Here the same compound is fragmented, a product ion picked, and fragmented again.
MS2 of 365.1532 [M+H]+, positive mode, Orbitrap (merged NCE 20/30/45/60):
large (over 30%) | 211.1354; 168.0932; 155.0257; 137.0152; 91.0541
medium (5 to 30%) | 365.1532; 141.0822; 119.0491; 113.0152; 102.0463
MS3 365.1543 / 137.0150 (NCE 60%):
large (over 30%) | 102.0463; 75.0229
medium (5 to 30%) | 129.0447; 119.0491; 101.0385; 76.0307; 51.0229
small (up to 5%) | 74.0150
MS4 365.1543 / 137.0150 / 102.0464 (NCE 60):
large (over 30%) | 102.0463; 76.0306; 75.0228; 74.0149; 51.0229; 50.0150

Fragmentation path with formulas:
C18H23ClFN4O+, minus C10H17FN4O gives C8H6Cl+, minus Cl gives C8H6+
formula: C18H22ClFN4O
smiles: C1CN(C(CO)c2ccc(Cl)cc2)CCN1c1ncnc(CC)c1F
